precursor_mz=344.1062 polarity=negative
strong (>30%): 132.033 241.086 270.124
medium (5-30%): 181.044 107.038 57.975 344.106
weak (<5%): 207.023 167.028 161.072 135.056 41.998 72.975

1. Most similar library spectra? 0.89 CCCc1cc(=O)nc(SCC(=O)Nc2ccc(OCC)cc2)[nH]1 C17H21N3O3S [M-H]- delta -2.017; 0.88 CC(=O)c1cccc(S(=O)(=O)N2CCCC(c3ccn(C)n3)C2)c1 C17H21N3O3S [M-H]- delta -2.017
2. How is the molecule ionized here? [M-H]-
3. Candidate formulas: C9H23N5O5S2 (-1.7 ppm), C15H21FNO5P (-1.9 ppm), C17H19N3O3S (-3.6 ppm); 36 CHNOPSFCl formulas within 5 ppm
4. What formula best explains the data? C17H19N3O3S
5. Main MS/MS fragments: 181.044 C8H9N2OS-, 107.038 C6H5NO-, 57.975 CNS-
6. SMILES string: CCOc1ccc(NC(=O)CSc2nc(=O)c3c([nH]2)CCC3)cc1
7. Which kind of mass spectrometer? Orbitrap ID-X, MSn scans merged into one pseudo-MS2
8. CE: NCE 20/30/40/60 merged
